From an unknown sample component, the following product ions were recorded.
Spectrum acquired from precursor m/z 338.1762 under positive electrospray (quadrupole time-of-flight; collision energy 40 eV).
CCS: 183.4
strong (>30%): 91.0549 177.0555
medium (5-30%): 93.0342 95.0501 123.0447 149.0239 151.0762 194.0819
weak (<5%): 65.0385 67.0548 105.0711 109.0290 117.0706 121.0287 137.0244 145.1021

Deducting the [M+H]+ adduct from the precursor gives 338.1762 - 1.0073 = 337.1689 Da.
Within 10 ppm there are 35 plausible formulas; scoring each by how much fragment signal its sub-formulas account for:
C18H24FNO4 0.0 ppm, 96%
C16H26F3NOS +0.6 ppm, 76%
C21H23NO3 +3.4 ppm, 96%
C19H25F2NS +4.0 ppm, 77%
C18H27NO3S -6.6 ppm, 96%
Fragment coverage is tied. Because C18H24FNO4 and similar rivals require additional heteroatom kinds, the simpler C21H23NO3 is chosen (+3.4 ppm; RDBE 11).
Proposed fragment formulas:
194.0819 C10H12NO3+, loss of C11H12
177.0555 C10H9O3+, loss of C11H15N
151.0762 C9H11O2+, loss of C12H13NO
149.0239 C8H5O3+, loss of C13H19N
123.0447 C7H7O2+, loss of C14H17NO
117.0706 C9H9+, loss of C12H15NO3
95.0501 C6H7O+, loss of C15H17NO2
93.0342 C6H5O+, loss of C15H19NO2
91.0549 C7H7+, loss of C14H17NO3
Each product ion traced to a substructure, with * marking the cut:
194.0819 *NC(=O)c1ccc2c(c1)OCCCO2
177.0555 *C(=O)c1ccc2c(c1)OCCCO2
151.0762 *c1ccc2c(c1)OCCCO2
These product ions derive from O=C(NCC1(c2ccccc2)CCC1)c1ccc2c(c1)OCCCO2, molecular formula C21H23NO3.
